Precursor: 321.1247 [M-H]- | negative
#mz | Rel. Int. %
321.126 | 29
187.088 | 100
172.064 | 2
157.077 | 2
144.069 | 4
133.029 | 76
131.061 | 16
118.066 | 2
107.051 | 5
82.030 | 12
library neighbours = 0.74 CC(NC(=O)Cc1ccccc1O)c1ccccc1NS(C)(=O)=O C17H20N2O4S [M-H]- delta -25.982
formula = C19H18N2O3
fragments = 187.088 C11H11N2O-; 144.069 C9H8N2-; 133.029 C8H5O2-; 107.051 C7H7O-; 82.030 C4H4NO-
name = 2-(2-hydroxyphenyl)-N-[2-methyl-5-(4-methyl-1,3-oxazol-2-yl)phenyl]acetamide
smiles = Cc1coc(-c2ccc(C)c(NC(=O)Cc3ccccc3O)c2)n1
instrument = Bruker timsTOF Pro 2
collision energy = 20/40/60 eV combined
ccs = 183.1
